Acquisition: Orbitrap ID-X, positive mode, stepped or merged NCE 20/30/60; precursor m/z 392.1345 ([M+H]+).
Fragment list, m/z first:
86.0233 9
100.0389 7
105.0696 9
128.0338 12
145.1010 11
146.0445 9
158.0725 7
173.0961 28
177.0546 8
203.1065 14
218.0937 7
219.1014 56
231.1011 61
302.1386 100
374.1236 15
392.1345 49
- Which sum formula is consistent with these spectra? C19H21NO8
- Structure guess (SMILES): C(CC)c1cc(=O)oc2c(C)c(OCC(=O)NC(CC(=O)O)C(=O)O)ccc12
- Which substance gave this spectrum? EiM07-16913
